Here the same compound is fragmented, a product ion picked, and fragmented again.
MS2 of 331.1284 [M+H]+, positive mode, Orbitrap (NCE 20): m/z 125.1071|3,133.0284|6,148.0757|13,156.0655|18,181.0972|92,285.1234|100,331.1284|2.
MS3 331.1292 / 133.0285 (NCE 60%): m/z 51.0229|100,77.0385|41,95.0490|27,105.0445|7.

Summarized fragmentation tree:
C17H19N2O5+, minus C9H14N2O3 gives C8H5O2+
Formula	C17H18N2O5
Smiles	CCCc1nc(C(=O)N2CCOc3ccccc3C2C(=O)O)co1
